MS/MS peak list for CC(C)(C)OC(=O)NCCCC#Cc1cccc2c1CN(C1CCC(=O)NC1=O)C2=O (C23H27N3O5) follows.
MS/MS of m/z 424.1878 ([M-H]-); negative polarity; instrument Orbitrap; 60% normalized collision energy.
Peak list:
> 30 % at m/z 41.998 [CNO-], 70.030 [C3H4NO-], 112.040 [C5H6NO2-].
5–30 % at m/z 125.036 [C5H5N2O2-], 233.129, 279.114 [C17H15N2O2-], 324.136 [C18H18N3O3-].
≤ 5 % at m/z 262.087 [C17H12NO2-].
